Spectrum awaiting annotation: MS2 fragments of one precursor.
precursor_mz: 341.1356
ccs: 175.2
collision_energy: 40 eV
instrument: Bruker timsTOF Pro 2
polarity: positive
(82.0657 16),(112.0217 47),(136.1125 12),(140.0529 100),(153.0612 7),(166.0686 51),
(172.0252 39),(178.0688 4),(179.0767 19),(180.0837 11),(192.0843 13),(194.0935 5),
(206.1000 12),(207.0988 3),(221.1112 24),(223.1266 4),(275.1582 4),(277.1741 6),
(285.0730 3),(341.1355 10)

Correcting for [M+H]+, the parent compound comes out at 341.1356 - 1.0073 = 340.1283 Da.
At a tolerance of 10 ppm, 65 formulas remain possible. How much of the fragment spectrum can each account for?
C14H18F2N6S +0.4 ppm, 87%
C16H24N2O2S2 +1.2 ppm, 99%
C11H19F3N6OS -2.9 ppm, 85%
C9H21FN8OS2 +5.7 ppm, 96%
Fragment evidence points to C16H24N2O2S2; deviation +1.2 ppm, 6 rings plus double bonds.
Fragments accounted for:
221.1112 C12H17N2S+, loss of C4H8O2S
179.0767 C10H13NS+, loss of C6H12NO2S
166.0686 C9H12NS+, loss of C7H13NO2S
140.0529 C7H10NS+, loss of C9H15NO2S
112.0217 C5H6NS+, loss of C11H19NO2S
The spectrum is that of 2-[1-(2-methylprop-2-ene-1-sulfonyl)piperidin-4-yl]-4,5,6,7-tetrahydro-1,3-benzothiazole, C16H24N2O2S2, SMILES C=C(C)CS(=O)(=O)N1CCC(c2nc3c(s2)CCCC3)CC1.
